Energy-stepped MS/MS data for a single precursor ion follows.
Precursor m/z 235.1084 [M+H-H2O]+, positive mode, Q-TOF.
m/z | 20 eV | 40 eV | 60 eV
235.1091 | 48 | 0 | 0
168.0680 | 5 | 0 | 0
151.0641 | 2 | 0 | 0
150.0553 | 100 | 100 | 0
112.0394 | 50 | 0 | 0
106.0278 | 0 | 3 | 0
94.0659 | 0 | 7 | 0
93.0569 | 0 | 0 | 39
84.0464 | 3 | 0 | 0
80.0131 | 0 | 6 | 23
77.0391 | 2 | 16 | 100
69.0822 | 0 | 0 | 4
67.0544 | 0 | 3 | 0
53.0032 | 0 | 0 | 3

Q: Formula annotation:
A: C12H16N2O4
Q: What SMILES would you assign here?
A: O=C(O)CCCNC(=O)c1noc2c1CCCC2
